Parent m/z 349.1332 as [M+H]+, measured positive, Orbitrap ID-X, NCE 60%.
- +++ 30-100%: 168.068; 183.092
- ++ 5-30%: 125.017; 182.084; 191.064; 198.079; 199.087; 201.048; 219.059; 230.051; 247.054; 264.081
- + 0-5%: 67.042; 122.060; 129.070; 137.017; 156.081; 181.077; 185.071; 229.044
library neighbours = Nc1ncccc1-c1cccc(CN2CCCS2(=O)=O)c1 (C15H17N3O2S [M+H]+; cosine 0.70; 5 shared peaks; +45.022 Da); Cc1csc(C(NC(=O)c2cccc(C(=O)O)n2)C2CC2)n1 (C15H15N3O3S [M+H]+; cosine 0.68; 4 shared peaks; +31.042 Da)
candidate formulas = C16H20N4O3S (+0.9 ppm), C16H18ClFN6 (-1.8 ppm), C11H21ClN8OS (+3.4 ppm), C13H18F6N2O2 (-3.8 ppm); 43 CHNOPSFCl formulas within 5 ppm
formula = C16H20N4O3S
fragments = 264.081 C12H14N3O2S+, 247.054 C12H11N2O2S+, 230.051 C12H10N2OS+, 219.059 C11H11N2OS+, 201.048 C11H9N2S+, 191.064 C10H11N2S+, 183.092 C12H11N2+, 181.077 C12H9N2+
class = Pyridinesulfonamides
smiles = Cc1cccc(Nc2ccncc2S(=O)(=O)NC(=O)NC(C)C)c1
name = Torasemide
